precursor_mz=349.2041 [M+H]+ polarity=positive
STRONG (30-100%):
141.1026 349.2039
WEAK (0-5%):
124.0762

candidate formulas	C18H25FN4O2 (+1.9 ppm), C15H29FN4O2S (-7.8 ppm), C18H30F2O2S (+9.7 ppm), C17H33ClN2OS (-9.7 ppm); 35 CHNOPSFCl formulas within 10 ppm
formula	C18H25FN4O2
fragments	141.1026 C7H13N2O+
smiles	c1(F)ccc(N2CCN(C(=O)C(C)N3CCC(C(N)=O)C3)CC2)cc1
instrument	Bruker timsTOF Pro 2
collision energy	20 eV
ccs	189.1
